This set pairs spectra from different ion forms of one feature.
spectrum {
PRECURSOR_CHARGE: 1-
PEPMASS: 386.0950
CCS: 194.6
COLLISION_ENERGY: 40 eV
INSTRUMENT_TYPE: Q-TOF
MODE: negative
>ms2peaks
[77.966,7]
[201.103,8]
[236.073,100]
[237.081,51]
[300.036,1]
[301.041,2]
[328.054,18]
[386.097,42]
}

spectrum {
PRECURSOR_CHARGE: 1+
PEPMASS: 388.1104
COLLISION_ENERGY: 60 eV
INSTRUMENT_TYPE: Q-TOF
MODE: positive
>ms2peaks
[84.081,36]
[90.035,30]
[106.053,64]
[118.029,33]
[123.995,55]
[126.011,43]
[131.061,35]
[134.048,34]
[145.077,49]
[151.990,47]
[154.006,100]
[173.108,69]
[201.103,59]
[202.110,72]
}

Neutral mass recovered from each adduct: 387.1023 from 386.0950 as [M-H]-; 387.1031 from 388.1104 as [M+H]+.
Q: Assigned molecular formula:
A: C16H22ClN3O4S
Q: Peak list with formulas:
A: from the [M-H]- precursor, 328.054 C13H15ClN3O3S-, 237.081 C12H14ClN2O-, 201.103 C12H13N2O-, 77.966 NO2S-
Q: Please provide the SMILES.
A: COC1CN(S(=O)(=O)Nc2ccc(C(=O)N3CCCCC3)c(Cl)c2)C1
